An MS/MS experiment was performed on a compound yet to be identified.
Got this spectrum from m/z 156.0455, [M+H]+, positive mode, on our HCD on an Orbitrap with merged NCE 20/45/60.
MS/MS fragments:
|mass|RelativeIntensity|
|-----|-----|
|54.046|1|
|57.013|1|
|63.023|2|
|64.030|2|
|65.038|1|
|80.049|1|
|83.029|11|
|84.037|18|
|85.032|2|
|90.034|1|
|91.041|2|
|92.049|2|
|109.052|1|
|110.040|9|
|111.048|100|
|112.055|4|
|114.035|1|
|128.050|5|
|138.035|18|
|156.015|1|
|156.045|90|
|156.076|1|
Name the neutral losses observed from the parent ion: H2O (water) to 138.035, CH2O2 (formic acid (or H2O + CO)) to 110.040
What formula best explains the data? C7H6FNO2
Best-matching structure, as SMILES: O=C(O)Cc1cncc(F)c1
